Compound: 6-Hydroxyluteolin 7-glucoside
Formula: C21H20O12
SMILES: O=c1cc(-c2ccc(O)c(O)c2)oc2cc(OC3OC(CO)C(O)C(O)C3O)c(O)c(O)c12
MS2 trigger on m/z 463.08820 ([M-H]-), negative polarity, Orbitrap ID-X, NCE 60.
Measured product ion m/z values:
minor, below 5%: 201.01900 [C11H5O4-], 283.02502 [C15H7O6-], 299.01959 [C15H7O7-]. intermediate, 5-30%: 136.98746, 216.04242, 228.04233. dominant, above 30% of base peak: 300.02747 [C15H8O7-], 301.03546 [C15H9O7-].
